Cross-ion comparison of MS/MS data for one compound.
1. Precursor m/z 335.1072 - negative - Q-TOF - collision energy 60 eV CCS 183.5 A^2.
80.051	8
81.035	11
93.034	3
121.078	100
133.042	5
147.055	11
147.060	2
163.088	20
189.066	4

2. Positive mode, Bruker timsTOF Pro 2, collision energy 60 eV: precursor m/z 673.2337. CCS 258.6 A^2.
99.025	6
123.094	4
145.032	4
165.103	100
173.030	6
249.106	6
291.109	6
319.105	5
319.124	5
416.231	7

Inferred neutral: 336.1145 from 335.1072 as [M-H]-, 336.1132 from 673.2337 as [2M+H]+
Formula: C16H20N2O4S
Fragments: from the [2M+H]+ precursor, 249.106 C13H17N2OS+, 165.103 C9H13N2O+, 145.032 C6H9O2S+
Smiles: CC(=O)Nc1cc(NC(=O)CC2(C(=O)O)CCSC2)ccc1C
